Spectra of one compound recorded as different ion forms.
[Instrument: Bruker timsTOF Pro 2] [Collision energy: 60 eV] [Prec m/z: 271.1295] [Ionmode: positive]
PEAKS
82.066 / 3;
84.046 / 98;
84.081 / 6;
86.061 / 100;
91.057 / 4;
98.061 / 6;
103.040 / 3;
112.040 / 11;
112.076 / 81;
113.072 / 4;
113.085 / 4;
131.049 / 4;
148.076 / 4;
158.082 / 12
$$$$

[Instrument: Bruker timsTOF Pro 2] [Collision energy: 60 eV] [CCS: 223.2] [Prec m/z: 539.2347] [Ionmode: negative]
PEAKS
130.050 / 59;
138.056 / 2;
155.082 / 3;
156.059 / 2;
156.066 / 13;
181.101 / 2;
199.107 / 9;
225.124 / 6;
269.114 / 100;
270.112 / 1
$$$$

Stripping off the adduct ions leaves 270.1222 from 271.1295 as [M+H]+; 270.1210 from 539.2347 as [2M-H]-.
Question: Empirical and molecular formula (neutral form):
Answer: C12H18N2O5
Question: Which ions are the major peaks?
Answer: from the [M+H]+ precursor, 158.082 C7H12NO3+; 112.076 C6H10NO+; 112.040 C5H6NO2+; 86.061 C4H8NO+; 84.046 C4H6NO+
Question: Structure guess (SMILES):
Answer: CCN1CC(C(=O)N2CCOC(C(=O)O)C2)CC1=O
